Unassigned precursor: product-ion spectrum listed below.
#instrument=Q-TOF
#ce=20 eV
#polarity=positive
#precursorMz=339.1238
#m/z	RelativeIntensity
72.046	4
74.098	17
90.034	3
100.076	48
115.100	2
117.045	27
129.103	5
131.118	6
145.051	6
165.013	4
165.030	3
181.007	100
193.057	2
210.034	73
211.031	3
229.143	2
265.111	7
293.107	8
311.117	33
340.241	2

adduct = [M+H]+
formula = C13H18N6O3S
smiles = CCN(CC)C(=O)CNS(=O)(=O)c1cccc(-n2cnnn2)c1
